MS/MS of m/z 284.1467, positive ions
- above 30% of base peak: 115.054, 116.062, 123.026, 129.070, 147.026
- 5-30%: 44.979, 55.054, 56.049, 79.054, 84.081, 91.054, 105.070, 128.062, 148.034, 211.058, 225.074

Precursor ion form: [M+H]+. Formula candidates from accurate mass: C18H21NS (-0.2 ppm), C10H17N7O3 (+0.5 ppm), C10H25N3O2S2 (+2.1 ppm), C15H19F2NO2 (+3.7 ppm), C15H22FNOS (-4.2 ppm); 7 CHNOPSFCl formulas within 5 ppm. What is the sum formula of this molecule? C18H21NS. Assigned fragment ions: 211.058 C14H11S+, 147.026 C9H7S+, 129.070 C10H9+, 123.026 C7H7S+, 116.062 C9H8+, 115.054 C9H7+, 91.054 C7H7+, 56.049 C3H6N+. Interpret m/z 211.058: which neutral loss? C4H11N. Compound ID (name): Tedatioxetine. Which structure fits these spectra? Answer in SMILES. Cc1ccc(Sc2ccccc2C2CCNCC2)cc1. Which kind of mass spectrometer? Orbitrap ID-X. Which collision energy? NCE 60.
